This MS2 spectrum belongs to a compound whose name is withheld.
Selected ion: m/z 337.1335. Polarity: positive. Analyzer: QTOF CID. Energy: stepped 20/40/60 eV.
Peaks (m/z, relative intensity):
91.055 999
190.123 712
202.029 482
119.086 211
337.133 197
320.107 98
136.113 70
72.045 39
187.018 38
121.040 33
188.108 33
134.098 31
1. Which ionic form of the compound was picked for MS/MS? [M+H]+
2. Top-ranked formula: C15H20N4O3S
3. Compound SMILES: c1(C(C)CNC(=O)CCn2cc(S(N)(=O)=O)cn2)ccccc1
